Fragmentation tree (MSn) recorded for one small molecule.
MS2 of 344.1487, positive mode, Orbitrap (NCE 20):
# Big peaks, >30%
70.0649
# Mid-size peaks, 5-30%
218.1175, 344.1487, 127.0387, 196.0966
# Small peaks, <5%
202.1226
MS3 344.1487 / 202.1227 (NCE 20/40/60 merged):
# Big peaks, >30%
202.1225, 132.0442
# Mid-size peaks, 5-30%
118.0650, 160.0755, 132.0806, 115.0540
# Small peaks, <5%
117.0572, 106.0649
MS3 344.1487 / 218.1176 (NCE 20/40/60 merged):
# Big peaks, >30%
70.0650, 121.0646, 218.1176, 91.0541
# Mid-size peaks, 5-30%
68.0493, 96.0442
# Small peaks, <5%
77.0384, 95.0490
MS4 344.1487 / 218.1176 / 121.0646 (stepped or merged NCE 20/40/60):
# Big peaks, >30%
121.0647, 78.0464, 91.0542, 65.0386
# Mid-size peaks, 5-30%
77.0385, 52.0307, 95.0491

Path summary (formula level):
C19H22NO5+, minus C6H6O4 gives C13H16NO+
C19H22NO5+, minus C6H6O3 gives C13H16NO2+, minus C5H7NO gives C8H9O+
- Which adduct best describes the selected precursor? [M+H]+
- What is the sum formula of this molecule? C19H21NO5
- Tentative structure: c1(=O)cc(OC2CCN(C(=O)Cc3cccc(OC)c3)C2)cc(C)o1
